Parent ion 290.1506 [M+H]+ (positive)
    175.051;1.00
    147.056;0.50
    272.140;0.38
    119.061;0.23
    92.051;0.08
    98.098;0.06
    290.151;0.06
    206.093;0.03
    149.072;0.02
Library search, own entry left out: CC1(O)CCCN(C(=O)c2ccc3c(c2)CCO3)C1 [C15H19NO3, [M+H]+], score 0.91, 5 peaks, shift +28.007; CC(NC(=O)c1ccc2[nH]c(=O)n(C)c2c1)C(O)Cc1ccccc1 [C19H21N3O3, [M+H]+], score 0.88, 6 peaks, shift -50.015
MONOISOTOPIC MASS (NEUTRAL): 289.1426
Formulas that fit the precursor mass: C15H19N3O3 (+2.4 ppm), C13H21F2N3S (+3.1 ppm), C12H23ClF3NO (+4.5 ppm), C9H20N7O2P (+5.9 ppm), C13H16FN7 (-6.2 ppm); 19 CHNOPSFCl formulas within 10 ppm
Molecular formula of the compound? C15H19N3O3
Output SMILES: CN(CC1(CO)CC1)C(=O)c1ccc2[nH]c(=O)n(C)c2c1
Which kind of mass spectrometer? Bruker timsTOF Pro 2
CE: stepped 20/40/60 eV
CCS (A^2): 171.4
